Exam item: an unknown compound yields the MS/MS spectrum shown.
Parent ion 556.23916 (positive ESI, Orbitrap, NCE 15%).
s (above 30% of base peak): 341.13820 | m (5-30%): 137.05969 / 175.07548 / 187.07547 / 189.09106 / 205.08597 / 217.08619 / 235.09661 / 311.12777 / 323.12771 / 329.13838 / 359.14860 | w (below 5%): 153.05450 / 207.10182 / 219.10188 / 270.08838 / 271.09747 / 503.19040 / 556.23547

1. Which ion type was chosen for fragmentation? [M+NH4]+
2. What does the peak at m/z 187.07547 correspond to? C12H11O2+
3. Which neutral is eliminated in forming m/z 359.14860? C6H15NO6
4. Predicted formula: C26H34O12
5. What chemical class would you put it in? Lignans, neolignans and related compounds / Lignan glycosides
6. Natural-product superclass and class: Shikimates and Phenylpropanoids > Lignans
7. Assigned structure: COc1cc(C(O)C2COC(c3ccc(OC4OC(CO)C(O)C(O)C4O)c(OC)c3)C2CO)ccc1O
8. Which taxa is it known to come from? Saussurea laniceps
